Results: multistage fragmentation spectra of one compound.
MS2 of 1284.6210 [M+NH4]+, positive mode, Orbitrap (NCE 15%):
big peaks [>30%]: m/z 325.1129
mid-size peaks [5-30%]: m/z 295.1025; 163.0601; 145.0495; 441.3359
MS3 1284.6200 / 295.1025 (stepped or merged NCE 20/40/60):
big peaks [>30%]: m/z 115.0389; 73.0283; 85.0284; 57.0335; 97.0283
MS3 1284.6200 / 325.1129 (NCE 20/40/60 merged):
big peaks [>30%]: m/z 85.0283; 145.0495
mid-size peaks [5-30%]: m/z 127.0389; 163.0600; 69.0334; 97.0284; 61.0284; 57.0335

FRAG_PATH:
C59H98NO29+, minus C48H79NO20 gives C11H19O9+
C59H98NO29+, minus C47H77NO19 gives C12H21O10+
Formula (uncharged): C59H94O29. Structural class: Lipids and lipid-like molecules > Prenol lipids > Terpene glycosides. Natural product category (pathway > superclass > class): Terpenoids; Triterpenoids. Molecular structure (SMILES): CC1(C)CCC2(C(=O)OC3OC(COC4OC(CO)C(O)C(O)C4OC4OC(CO)C(O)C(O)C4O)C(O)C(OC4OC(CO)C(O)C(O)C4O)C3O)CCC3(C)C(=CCC4C5(C)CCC(OC6OCC(O)C(O)C6O)C(C)(C(=O)O)C5CCC43C)C2C1.
